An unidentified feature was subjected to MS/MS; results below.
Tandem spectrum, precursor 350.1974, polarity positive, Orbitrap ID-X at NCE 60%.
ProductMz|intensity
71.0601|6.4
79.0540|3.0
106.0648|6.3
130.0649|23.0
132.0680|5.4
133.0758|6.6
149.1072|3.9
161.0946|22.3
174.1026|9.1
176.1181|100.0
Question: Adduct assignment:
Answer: [M+H]+
Question: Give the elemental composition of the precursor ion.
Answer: C20H24N5O+
Question: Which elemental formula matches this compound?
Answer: C20H23N5O
Question: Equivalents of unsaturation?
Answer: 12
Question: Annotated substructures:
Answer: amide, aniline nitrogen, benzene ring, indole, pyrimidine
Question: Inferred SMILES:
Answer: CN(C)c1ncc2c(n1)CCC(NC(=O)Cn1ccc3ccccc31)C2
